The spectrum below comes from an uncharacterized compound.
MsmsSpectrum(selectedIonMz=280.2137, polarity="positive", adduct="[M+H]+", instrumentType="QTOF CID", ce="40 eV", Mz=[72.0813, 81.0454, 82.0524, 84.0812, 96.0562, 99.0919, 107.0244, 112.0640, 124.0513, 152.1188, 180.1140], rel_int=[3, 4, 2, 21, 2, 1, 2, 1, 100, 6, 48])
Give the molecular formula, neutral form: C14H25N5O. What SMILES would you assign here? CCCCn1ncc(NC(=O)N2CC(N(C)C)C2)c1C.
